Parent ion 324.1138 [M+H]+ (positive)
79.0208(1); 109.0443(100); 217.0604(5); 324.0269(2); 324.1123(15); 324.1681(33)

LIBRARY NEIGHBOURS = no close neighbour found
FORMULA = C18H14FN3O2
INSTRUMENT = Orbitrap ID-X
COLLISION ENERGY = 20% (normalized)
